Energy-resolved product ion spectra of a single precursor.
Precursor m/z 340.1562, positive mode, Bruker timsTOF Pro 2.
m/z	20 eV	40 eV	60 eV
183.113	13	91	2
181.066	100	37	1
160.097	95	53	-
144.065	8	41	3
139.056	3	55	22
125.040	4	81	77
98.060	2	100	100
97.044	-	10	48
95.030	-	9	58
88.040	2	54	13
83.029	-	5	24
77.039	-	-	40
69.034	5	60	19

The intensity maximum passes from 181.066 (C10H10FO2+) at low energy to 98.060 (C5H8NO+) at high energy.
Question: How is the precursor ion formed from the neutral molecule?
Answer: [M+H]+
Question: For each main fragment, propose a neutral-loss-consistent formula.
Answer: 181.066 C10H10FO2+; 160.097 C7H14NO3+; 144.065 C6H10NO3+; 139.056 C8H8FO+; 125.040 C7H6FO+; 98.060 C5H8NO+; 97.044 C6H6F+; 95.030 C6H4F+
Question: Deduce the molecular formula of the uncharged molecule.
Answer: C17H22FNO5
Question: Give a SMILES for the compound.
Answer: O=C(O)CN(C(=O)CCCOc1ccccc1F)C1CCOCC1
